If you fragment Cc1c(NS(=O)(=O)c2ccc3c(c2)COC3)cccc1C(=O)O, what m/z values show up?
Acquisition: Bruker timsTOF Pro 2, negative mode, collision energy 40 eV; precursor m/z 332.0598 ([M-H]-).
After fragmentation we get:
183.0122 100 C8H7O3S-
119.0502 41 C8H7O-
198.0230 38 C8H8NO3S-
154.0094 10 C7H6O2S-
105.0583 4 C7H7N-
135.0452 4 C8H7O2-
